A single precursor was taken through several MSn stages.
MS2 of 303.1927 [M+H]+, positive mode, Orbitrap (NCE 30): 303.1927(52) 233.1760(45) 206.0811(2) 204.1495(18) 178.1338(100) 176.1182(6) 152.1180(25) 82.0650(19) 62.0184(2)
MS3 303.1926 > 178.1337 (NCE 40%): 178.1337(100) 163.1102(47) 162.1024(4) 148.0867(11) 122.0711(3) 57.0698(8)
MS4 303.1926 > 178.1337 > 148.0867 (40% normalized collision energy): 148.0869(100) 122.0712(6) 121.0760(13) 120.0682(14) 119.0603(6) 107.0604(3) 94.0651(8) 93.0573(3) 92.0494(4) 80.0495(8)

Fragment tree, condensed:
C15H23N6O+ -(C5H7N3O)-> C10H16N3+ -(C2H6)-> C8H10N3+
From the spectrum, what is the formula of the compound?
C15H22N6O
Can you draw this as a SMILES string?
n1ocnc1CN1CCN(c2ccc(C(C)(C)C)nn2)CC1
